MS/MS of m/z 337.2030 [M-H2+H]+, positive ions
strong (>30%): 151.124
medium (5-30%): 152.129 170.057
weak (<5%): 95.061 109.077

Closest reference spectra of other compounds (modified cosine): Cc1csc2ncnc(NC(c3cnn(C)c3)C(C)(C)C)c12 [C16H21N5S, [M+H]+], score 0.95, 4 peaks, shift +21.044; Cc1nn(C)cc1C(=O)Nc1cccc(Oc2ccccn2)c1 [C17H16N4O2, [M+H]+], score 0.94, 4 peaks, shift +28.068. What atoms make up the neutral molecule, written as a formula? C20H26N4O. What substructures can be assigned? amide, benzene ring, indole, pyrazole. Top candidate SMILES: Cn1cc(C(NC(=O)CCc2c[nH]c3ccccc23)C(C)(C)C)cn1. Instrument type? Bruker timsTOF Pro 2. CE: 20 eV. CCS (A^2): 192.3.
